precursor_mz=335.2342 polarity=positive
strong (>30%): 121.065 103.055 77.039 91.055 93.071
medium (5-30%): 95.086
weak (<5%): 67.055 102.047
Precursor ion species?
[M+H]+
What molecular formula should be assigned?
C19H30N2O3
What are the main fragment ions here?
121.065 C8H9O+; 103.055 C8H7+; 77.039 C6H5+
Any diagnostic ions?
91.055 = benzyl/tropylium, 77.039 = phenyl
SMILES:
c1cc(CCNC(=O)NC2CCC(CO)CC2)ccc1OC(C)C
MS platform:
Bruker timsTOF Pro 2
Collision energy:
60 eV
